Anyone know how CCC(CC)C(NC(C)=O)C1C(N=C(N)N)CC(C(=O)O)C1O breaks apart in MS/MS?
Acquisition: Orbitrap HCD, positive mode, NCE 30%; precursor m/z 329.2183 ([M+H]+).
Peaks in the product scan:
strong (>30%): 142.1225 270.1709
medium (5-30%): 60.0442 60.0554 100.1118 193.1225 210.1491 329.2190
weak (<5%): 147.1167 149.1323 165.1273 175.1116 211.1332 252.1608 312.1929
